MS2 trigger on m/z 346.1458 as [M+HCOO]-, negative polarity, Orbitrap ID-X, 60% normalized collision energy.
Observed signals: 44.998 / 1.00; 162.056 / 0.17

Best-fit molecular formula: C18H20FNO2
Identify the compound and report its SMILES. COc1c(C)cc(NC(=O)CCc2ccccc2F)cc1C
Compound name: 3-(2-fluorophenyl)-N-(4-methoxy-3,5-dimethylphenyl)propanamide
